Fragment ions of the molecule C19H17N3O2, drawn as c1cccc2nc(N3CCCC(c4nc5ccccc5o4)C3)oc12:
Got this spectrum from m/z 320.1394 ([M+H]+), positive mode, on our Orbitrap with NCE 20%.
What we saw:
186.0913 220 [C12H12NO+], 201.1022 67 [C12H13N2O+], 320.1392 999 [C19H18N3O2+]
